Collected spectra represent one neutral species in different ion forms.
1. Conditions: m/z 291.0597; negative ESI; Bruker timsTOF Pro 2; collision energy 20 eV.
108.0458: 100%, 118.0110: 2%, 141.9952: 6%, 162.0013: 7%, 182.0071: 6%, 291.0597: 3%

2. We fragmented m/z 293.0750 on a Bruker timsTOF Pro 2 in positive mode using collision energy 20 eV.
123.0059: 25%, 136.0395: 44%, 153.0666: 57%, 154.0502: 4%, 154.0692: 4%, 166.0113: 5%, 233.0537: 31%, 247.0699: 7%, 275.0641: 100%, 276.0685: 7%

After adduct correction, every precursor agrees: 292.0670 from 291.0597 as [M-H]-; 292.0677 from 293.0750 as [M+H]+.
State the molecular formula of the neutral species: C11H11F3N2O4
Annotated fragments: from the [M-H]- precursor, 182.0071 C5H3F3NO3-, 162.0013 C5H2F2NO3-, 108.0458 C6H6NO-
Top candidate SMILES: O=C(O)CC(NC(=O)c1cc(C2CC2)on1)C(F)(F)F
